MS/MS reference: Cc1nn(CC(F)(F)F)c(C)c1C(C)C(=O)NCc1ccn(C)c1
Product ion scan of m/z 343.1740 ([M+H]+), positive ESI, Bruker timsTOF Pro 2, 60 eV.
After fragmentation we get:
94.0659 (999) 205.0953 (340)[C9H12F3N2+] 150.0536 (129) 93.0579 (89) 78.0342 (70)[C5H4N+] 135.0924 (65) 124.0377 (47) 185.0895 (36) 67.0548 (34) 130.0470 (33) 165.0819 (31)[C9H10FN2+] 96.0816 (30)[C6H10N+] 77.0386 (24)[C6H5+] 122.0845 (23) 92.0505 (21)
